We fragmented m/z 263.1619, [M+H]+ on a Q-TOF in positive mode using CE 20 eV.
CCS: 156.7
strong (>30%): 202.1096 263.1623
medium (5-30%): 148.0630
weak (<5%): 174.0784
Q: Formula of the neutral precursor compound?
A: C12H18N6O
Q: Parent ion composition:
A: C12H19N6O+
Q: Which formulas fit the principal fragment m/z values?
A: 202.1096 C10H12N5+, 148.0630 C6H6N5+
Q: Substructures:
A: alcohol; secondary amine; piperidine; imidazole; pyrimidine
Q: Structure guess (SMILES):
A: OCCNC1CCN(c2ncnc3nc[nH]c23)CC1
